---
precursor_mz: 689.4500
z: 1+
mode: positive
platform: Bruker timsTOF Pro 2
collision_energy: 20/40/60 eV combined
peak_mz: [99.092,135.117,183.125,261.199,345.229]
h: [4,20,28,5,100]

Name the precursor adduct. [2M+H]+
MONOISOTOPIC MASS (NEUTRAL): 344.2212
State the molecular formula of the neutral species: C19H28N4O2
Interpreted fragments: 345.229 C19H29N4O2+; 183.125 C8H15N4O+; 135.117 C10H15+; 99.092 C5H11N2+
What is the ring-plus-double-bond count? 8
Substructures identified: amide; tertiary amine; piperazine
Connectivity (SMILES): O=C(C1C2CC3CC(C2)CC1C3)N1CCN(Cc2noc(C)n2)CC1
